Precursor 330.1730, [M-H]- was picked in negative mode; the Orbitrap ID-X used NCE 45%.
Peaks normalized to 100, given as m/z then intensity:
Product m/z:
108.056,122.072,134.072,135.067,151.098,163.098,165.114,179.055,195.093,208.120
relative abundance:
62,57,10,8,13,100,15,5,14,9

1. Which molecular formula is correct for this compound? C17H22FN5O
2. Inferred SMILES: Cc1nc(C2CCN(CC(=O)NCc3ccc(C)c(F)c3)C2)n[nH]1
